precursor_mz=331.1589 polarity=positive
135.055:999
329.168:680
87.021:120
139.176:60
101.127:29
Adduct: [M+H]+
Formula: C17H22N4OS
Precursor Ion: C17H23N4OS+
Groups: urea, pyridine, thiazole
Name: 3-methyl-3-[(2-methyl-4,5,6,7-tetrahydro-1,3-benzothiazol-4-yl)methyl]-1-(4-methylpyridin-3-yl)urea
Smiles: Cc1nc2c(s1)CCCC2CN(C)C(=O)Nc1cnccc1C
Instrument: Bruker timsTOF Pro 2
Collision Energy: 20 eV
Ccs: 265.9
